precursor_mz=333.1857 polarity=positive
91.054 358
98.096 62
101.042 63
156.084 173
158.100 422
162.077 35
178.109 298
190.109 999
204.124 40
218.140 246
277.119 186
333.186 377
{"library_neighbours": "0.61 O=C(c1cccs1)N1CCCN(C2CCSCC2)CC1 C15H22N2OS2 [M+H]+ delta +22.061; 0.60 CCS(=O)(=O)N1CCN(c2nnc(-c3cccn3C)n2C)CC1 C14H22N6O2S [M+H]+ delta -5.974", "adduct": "[M+H]+", "neutral_mass": "332.1783", "formula": "C16H24N6S", "precursor_ion": "C16H25N6S+", "fragments": "190.109 C9H12N5+, 158.100 C8H16NS+, 91.054 C7H7+", "smiles": "Cn1cnc2c(N3CCCN(C4CCSCC4)CC3)ncnc21", "instrument": "Orbitrap ID-X", "collision_energy": "NCE 30%"}
